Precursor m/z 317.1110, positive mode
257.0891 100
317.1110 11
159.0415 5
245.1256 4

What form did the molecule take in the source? [M+H]+
Neutral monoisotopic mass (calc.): 316.1035
Formulas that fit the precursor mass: C14H15F3N2O3 (+0.8 ppm), C20H16N2S (+1.0 ppm), C13H26Cl2O2S (+2.1 ppm), C12H26ClO3PS (+2.7 ppm); 32 CHNOPSFCl formulas within 5 ppm
Molecular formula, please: C14H15F3N2O3
Determine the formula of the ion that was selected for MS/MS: C14H16F3N2O3+
Q: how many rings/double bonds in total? 7
Elucidated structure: O=C(O)CC1C(=O)NCCN1Cc1cccc(C(F)(F)F)c1
MS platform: Orbitrap ID-X
Energy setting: NCE 20
